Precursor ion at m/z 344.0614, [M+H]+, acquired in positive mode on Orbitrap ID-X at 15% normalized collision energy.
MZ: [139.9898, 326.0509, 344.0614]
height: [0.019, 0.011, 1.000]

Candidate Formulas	C9H9F4N5O5 (+0.4 ppm), C9H18ClN5O3S2 (+0.5 ppm), C17H14ClN3OS (-1.4 ppm), C19H15Cl2NO (+3.1 ppm), C11H16Cl2F5NO (+3.5 ppm); 50 CHNOPSFCl formulas within 5 ppm
Formula	C17H14ClN3OS
Smiles	Cc1ccc(-c2csc(NC(=O)c3cccnc3Cl)n2)c(C)c1
